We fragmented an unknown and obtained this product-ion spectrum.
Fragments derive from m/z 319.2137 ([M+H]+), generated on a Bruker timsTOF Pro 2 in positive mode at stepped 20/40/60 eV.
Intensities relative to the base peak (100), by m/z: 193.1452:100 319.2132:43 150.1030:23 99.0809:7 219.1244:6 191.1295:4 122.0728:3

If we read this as [M+H]+, the neutral should be 319.2137 - 1.0073 = 318.2064 Da.
formula_candidates=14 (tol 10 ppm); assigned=C17H26N4O2; error=+2.7 ppm; rdbe=7
Identify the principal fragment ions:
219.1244 C11H15N4O+, loss of C6H12O
193.1452 C10H17N4+, loss of C7H10O2
191.1295 C10H15N4+, loss of C7H12O2
150.1030 C8H12N3+, loss of C9H15NO2
99.0809 C6H11O+, loss of C11H16N4O
Fragment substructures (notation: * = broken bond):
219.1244 *C(=O)N1CCN(c2cc(C3CC3)n[nH]2)CC1
193.1452 *N1CCN(c2cc(C3CC3)n[nH]2)CC1
191.1295 *N1CCN(c2cc(C3CC3)n[nH]2)CC1
99.0809 *C1CCCOC1C
Hence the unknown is CC1OCCCC1C(=O)N1CCN(c2cc(C3CC3)n[nH]2)CC1, corresponding to C17H26N4O2.
